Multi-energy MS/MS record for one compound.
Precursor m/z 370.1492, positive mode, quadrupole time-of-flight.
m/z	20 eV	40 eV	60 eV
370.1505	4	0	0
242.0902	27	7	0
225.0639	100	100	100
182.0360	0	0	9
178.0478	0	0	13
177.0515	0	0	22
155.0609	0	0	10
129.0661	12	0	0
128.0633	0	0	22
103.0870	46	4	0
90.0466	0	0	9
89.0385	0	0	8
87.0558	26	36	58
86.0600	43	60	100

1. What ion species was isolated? [M+H]+
2. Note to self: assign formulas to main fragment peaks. 242.0902 C11H11F3N3+, 225.0639 C11H8F3N2+, 129.0661 C5H9N2O2+, 103.0870 C4H11N2O+, 87.0558 C3H7N2O+, 86.0600 C4H8NO+
3. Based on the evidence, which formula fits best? C16H18F3N5O2
4. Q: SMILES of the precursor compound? CC(=O)NCCNC(=O)NCc1ccc(-n2ccc(C(F)(F)F)n2)cc1
